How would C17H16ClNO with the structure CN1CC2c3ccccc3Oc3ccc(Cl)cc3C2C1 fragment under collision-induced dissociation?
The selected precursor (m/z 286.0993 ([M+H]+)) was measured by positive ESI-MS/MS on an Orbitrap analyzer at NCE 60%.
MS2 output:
**moderate (5-30%)** 165.0700 166.0778 194.0728 201.0468 215.0260 219.0808 229.0418
**major (above 30% of base peak)** 44.0496
